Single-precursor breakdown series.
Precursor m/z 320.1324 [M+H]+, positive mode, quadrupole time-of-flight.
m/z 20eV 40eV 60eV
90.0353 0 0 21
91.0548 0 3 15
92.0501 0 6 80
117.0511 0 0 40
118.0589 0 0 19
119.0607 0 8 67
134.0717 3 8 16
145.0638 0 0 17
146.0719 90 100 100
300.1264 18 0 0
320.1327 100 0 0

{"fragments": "300.1264 C15H15FN5O+; 134.0717 C7H8N3+; 119.0607 C7H7N2+", "formula": "C15H15F2N5O", "smiles": "Cc1cnc2c(cnn2Cc2nc(C3CCC(F)(F)C3)no2)c1"}
